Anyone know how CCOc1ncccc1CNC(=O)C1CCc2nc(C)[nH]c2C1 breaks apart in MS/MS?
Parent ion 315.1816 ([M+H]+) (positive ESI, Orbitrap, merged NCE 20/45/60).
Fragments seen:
**MINOR [up to 5%]** 67.0541 133.0760 163.1230 180.1133
**INTERMEDIATE [5 to 30%]** 80.0493 94.0650 110.0599 163.0866
**DOMINANT [over 30%]** 108.0443 135.0916 136.0757 315.1816
